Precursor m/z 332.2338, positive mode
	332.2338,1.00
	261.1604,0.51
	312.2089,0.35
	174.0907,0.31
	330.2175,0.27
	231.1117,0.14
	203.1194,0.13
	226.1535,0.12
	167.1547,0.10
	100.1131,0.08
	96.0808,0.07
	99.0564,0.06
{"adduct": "[M+H]+", "candidate_formulas": "C12H29N9S (-0.4 ppm), C19H29N3O2 (+1.6 ppm), C12H26FN9O (+6.3 ppm), C17H28F3N3 (+9.0 ppm), C14H27F2N7 (-9.3 ppm); 13 CHNOPSFCl formulas within 10 ppm", "formula": "C19H29N3O2", "precursor_ion": "C19H30N3O2+", "name": "N-(2-methoxy-5-methylphenyl)-2-{2-[(pyrrolidin-1-yl)methyl]pyrrolidin-1-yl}acetamide", "smiles": "COc1ccc(C)cc1NC(=O)CN1CCCC1CN1CCCC1", "instrument": "Bruker timsTOF Pro 2", "collision_energy": "20 eV", "ccs": "184.3"}
